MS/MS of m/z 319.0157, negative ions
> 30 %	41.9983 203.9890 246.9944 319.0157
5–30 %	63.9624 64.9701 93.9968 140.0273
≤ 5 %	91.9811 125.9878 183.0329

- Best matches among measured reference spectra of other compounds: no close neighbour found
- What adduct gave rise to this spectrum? [M-H]-
- Candidate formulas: C13H4N8OS (+0.3 ppm), C17H5FN2O4 (-1.1 ppm), C11H13ClN2O5S (-1.2 ppm), C17H11ClF2S (-2.6 ppm), C18H6F2N2S (+3.1 ppm); 54 CHNOPSFCl formulas within 5 ppm
- Elemental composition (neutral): C11H13ClN2O5S
- Predicted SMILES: CN(CCC(=O)O)S(=O)(=O)c1cc(Cl)cc(C(N)=O)c1
- MS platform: Orbitrap ID-X, MSn scans merged into one pseudo-MS2
- Energy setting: NCE 20/30/40/60 merged
